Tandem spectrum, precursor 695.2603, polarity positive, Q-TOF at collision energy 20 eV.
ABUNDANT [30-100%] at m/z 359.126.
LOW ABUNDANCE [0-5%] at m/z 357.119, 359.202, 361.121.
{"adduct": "[2M+Na]+", "formula": "C16H21ClN4O2"}
